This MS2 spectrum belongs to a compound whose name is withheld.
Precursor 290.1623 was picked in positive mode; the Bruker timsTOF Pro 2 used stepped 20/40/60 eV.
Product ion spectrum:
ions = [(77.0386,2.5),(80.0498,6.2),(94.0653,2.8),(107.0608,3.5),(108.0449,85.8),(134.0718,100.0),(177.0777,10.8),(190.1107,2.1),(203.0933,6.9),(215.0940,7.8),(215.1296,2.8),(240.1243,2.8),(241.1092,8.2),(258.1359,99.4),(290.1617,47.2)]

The [M+H]+ assignment implies a neutral mass of 290.1623 - 1.0073 = 289.1550 Da.
Filtering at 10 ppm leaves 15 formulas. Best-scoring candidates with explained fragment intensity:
C11H20FN5O3 0.0 ppm, 61%
C14H19N5O2 +4.0 ppm, 97%
C14H27NOS2 +5.6 ppm, 39%
C9H20ClN9 +6.9 ppm, 38%
C9H17F2N9 -8.6 ppm, 35%
Looks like C14H19N5O2 is the answer: fragments fit, +4.0 ppm, RDBE 8.
Fragment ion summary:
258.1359 C13H16N5O+, loss of methanol (CH4O)
241.1092 C13H13N4O+, loss of CH7NO
177.0777 C8H9N4O+, loss of C6H11NO
134.0718 C7H8N3+, loss of C7H12N2O2
108.0449 C6H6NO+, loss of C8H14N4O
Explained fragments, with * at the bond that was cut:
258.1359 *Cc1nc2n(n1)CC(NC(=O)c1ccn(C)c1)CC2
177.0777 *Cc1nc2n(n1)CC(NC(*)=O)CC2
134.0718 *Cc1nc2n(n1)CC(*)CC2
108.0449 *C(=O)c1ccn(C)c1
Everything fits COCc1nc2n(n1)CC(NC(=O)c1ccn(C)c1)CC2, a C14H19N5O2 molecule.
